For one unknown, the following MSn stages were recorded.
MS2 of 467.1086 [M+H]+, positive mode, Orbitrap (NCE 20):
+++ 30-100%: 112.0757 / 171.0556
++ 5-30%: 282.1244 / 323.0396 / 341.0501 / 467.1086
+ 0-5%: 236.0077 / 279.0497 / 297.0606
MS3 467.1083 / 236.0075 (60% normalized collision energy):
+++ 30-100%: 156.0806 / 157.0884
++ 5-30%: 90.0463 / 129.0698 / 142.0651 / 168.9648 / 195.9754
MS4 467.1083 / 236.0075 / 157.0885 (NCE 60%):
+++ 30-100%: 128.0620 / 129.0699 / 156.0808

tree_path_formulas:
C23H24BrN4O2+, minus C12H13N3O2 gives C11H11BrN+, minus Br gives C11H11N+
Formula: C23H23BrN4O2
Name: N-(4-BROMO-2-METHYLPHENYL)-1-[1-(PYRIDIN-3-YL)-1H-PYRROLE-2-CARBONYL]PIPERIDINE-4-CARBOXAMIDE
Smiles: C1CC(C(=O)Nc2ccc(Br)cc2C)CCN1C(=O)c1cccn1-c1cccnc1
